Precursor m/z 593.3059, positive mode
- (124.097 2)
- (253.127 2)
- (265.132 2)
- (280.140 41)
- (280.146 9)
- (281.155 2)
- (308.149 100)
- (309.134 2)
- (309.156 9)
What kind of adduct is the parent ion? [2M+Na]+
Proposed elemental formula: C15H19N5O
Composition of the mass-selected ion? C30H38N10NaO2+
Which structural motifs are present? amide, benzene ring, pyrrolidine
Elucidated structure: Cc1ccc(C2CCCN2C(=O)CCc2nn[nH]n2)cc1
What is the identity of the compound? 1-[2-(4-methylphenyl)pyrrolidin-1-yl]-3-(2H-1,2,3,4-tetrazol-5-yl)propan-1-one
Instrument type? Bruker timsTOF Pro 2
Which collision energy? 20/40/60 eV combined
CCS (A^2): 240.8
